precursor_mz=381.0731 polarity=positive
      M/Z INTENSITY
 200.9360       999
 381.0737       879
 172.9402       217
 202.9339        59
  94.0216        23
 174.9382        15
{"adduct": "[M+H]+", "formula": "C16H18BrFN4O", "precursor_ion": "C16H19BrFN4O+", "rdbe": "9", "smiles": "CC(C)Cc1nnc2n1CCN(C(=O)c1ccc(F)cc1Br)C2", "instrument": "Bruker timsTOF Pro 2", "collision_energy": "stepped 20/40/60 eV", "ccs": "177.6"}
